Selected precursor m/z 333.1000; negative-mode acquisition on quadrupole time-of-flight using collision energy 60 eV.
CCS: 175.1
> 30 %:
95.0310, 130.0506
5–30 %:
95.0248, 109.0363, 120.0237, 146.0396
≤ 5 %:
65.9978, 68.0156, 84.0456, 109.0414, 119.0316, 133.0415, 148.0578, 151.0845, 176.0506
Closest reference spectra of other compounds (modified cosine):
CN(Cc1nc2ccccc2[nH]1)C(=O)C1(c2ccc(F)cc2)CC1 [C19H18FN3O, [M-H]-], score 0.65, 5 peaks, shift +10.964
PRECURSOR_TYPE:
[M-H]-
Molecule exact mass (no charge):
334.1077
Provide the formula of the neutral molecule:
C15H15FN4O4
What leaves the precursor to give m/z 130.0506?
C10H6FN3O
Structure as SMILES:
O=C(O)C1CN(C(=O)c2cn(Cc3cccc(F)c3)nn2)CCO1
